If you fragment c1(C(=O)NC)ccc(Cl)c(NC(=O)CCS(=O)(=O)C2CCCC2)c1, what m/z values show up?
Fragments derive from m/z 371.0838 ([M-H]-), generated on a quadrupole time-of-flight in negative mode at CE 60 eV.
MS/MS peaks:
strong (>30%): 63.962 133.033
medium (5-30%): 90.035 123.080 133.046 183.037
weak (<5%): 64.969 151.995 183.033
Collision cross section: 185.5
